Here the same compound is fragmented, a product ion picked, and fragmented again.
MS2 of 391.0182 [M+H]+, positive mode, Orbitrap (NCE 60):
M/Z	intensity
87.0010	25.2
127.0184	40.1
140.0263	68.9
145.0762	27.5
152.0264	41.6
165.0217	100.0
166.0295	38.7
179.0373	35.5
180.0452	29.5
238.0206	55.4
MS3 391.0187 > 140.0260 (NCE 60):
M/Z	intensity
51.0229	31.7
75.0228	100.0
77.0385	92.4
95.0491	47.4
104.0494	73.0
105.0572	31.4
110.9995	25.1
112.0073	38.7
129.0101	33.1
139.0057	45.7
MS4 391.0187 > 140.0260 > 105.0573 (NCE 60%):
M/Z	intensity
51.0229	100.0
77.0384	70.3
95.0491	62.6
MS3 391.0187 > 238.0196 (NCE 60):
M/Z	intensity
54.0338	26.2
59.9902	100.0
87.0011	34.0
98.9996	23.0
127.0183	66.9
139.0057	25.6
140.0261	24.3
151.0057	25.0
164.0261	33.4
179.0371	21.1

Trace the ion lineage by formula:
C17H13Cl2N4OS+ -(C10H6ClN3OS)-> C7H7ClN+ -(Cl)-> C7H7N+
C17H13Cl2N4OS+ -(C7H4ClNO)-> C10H9ClN3S+
{"formula": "C17H12Cl2N4OS", "smiles": "O=C1CN2NC(=S)N(c3ccc(Cl)cc3)C2=CN1c1ccc(Cl)cc1"}
